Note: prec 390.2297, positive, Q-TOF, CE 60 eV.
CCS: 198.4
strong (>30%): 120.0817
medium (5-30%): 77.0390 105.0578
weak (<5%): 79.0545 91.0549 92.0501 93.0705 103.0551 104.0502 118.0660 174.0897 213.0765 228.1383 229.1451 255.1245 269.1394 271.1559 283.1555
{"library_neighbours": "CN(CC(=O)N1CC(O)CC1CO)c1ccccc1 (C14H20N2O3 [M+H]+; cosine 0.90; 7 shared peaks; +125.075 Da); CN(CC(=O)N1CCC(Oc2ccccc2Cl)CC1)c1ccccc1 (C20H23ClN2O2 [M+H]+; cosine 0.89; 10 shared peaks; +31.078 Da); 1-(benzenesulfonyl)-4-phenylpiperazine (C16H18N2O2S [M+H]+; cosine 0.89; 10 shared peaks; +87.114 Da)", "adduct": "[M+H]+", "formula": "C23H27N5O", "smiles": "CN(CCC(=O)Nc1cccc(-c2nnc3n2CCCCC3)c1)c1ccccc1"}
